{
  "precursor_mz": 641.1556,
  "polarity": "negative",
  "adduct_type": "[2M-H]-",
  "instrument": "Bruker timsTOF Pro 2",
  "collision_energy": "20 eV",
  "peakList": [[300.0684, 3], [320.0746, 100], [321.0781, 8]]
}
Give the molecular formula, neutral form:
C16H13F2NO4
